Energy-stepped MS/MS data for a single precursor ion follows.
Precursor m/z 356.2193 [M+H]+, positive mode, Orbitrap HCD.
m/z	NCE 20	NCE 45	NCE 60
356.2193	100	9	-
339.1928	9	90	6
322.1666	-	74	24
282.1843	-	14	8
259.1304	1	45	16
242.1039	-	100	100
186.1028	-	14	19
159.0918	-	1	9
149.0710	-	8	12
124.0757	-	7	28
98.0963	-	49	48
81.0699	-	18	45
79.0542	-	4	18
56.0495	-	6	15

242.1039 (C12H12N5O+) becomes the base peak at high energy, while 356.2193 (C18H26N7O+) holds that role at low energy.
formula	C18H25N7O
smiles	Cc1ccc(Nc2cc(NC3CCCCC3N)nnc2C(N)=O)nc1C
